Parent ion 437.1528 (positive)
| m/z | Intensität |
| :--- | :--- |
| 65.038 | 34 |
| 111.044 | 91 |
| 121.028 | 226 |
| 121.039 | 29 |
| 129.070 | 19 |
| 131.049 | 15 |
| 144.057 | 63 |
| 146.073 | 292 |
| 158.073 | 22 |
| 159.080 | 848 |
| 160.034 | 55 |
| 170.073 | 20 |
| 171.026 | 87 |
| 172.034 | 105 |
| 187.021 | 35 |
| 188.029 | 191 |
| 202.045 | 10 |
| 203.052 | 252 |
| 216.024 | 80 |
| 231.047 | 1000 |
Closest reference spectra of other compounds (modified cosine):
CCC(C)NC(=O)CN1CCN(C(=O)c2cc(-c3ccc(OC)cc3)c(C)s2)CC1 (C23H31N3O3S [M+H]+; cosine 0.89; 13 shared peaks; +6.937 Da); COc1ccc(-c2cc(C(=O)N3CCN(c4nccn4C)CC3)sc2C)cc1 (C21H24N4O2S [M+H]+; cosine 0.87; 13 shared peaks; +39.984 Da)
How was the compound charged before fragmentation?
[M+H]+
Chemical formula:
C24H24N2O4S
Putative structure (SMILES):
C1CN(C(=O)c2cccc(O)c2)CCN1C(=O)c1cc(-c2ccc(OC)cc2)c(C)s1
Instrument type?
Orbitrap ID-X
Which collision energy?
NCE 60%
